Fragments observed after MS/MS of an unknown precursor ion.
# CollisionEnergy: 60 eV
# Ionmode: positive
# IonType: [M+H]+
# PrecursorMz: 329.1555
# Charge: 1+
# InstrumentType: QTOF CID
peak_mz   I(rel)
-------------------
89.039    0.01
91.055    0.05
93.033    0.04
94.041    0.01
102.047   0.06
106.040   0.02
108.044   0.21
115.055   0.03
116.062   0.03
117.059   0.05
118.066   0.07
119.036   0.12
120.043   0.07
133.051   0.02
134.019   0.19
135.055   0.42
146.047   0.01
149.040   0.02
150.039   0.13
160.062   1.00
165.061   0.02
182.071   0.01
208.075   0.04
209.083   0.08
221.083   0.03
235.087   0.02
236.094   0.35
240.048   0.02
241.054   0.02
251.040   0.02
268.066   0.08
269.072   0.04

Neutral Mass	328.1470
Precursor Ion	C16H21N6S+
Fragments	236.094 C13H10N5+, 160.062 C7H6N5+, 135.055 C5H5N5+
Diagnostic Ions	91.055 = benzyl/tropylium
Formula	C16H20N6S
Rdbe	10
Groups	tertiary amine, thioether, benzene ring, imidazole, pyrimidine
Smiles	C(Nc1ncnc2nc[nH]c12)C(c1ccc(SC)cc1)N(C)C
